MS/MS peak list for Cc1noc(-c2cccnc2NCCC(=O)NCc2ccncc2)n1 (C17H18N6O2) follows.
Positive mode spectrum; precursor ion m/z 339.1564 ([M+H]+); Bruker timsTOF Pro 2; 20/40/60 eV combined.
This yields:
92.0498 | 21 / 94.0529 | 11 / 106.0528 | 23 / 163.0870 | 30 / 177.0774 | 24 / 189.0775 | 100 / 231.0881 | 70 / 339.1570 | 45
